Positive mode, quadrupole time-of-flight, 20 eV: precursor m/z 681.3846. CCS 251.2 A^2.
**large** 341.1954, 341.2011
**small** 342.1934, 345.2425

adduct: [2M+H]+
formula: C19H24N4O2
fragments: 341.1954 C19H25N4O2+
